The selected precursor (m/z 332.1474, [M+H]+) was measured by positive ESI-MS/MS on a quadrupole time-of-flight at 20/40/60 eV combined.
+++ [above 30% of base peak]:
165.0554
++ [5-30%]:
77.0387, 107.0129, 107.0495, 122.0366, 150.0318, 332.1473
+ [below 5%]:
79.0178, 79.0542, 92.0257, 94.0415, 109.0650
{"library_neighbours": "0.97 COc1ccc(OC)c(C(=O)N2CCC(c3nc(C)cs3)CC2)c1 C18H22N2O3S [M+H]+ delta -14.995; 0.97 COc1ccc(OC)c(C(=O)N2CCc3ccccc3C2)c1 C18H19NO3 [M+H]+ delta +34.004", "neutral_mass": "331.1395", "formula": "C16H20F3NO3", "diagnostic_ions": "77.0387 = phenyl", "groups": "amide; methoxy; benzene ring; trifluoromethyl", "smiles": "COc1ccc(OC)c(C(=O)NC2CCCCC2C(F)(F)F)c1"}
